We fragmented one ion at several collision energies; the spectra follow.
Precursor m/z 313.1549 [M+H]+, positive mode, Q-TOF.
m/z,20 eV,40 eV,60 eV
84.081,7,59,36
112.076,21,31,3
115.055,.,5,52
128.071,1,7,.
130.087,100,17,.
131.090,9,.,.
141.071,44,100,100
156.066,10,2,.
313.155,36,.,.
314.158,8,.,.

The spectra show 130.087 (C6H12NO2+) as the strongest signal at low energy, with 141.071 (C11H9+) taking its place at high energy.
Determine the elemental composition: C18H20N2O3
Top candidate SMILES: O=C(O)C1CCCN(C(=O)NCc2ccc3ccccc3c2)C1
